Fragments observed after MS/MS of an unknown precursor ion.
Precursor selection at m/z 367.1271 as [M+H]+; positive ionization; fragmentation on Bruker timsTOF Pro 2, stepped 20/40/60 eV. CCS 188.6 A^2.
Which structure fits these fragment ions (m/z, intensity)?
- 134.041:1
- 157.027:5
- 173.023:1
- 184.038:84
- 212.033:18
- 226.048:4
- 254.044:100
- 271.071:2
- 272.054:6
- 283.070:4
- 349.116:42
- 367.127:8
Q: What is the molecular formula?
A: C18H17F3N2O3
Q: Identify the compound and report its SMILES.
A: Cc1oc(-c2cccc(C(F)(F)F)c2)nc1C(=O)N1CC(O)C2(CC2)C1
